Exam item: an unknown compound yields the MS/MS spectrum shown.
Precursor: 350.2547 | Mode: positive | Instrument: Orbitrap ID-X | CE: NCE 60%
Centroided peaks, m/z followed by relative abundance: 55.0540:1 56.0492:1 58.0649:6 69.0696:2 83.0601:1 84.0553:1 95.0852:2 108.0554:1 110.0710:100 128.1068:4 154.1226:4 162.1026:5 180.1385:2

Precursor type [M+H]+; M(neutral) = 350.2547 - 1.0073 = 349.2474 Da.
Candidates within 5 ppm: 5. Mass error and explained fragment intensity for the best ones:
C18H31N5O2 -1.0 ppm, 100%
C13H32ClN9 +1.4 ppm, 11%
C17H35NO6 +2.8 ppm, 10%
C15H32FN5O3 -4.3 ppm, 17%
Fragment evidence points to C18H31N5O2; deviation -1.0 ppm, 6 rings plus double bonds.
How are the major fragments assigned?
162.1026 C9H12N3+, loss of C9H20N2O2
154.1226 C9H16NO+, loss of C9H16N4O
128.1068 C7H14NO+, loss of C11H18N4O
110.0710 C5H8N3+, loss of C13H24N2O2
58.0649 C3H8N+, loss of C15H24N4O2
Annotation: CC1Nc2ccnn2C(C)C1CCC(=O)NCC(C)N1CCOCC1, C18H31N5O2
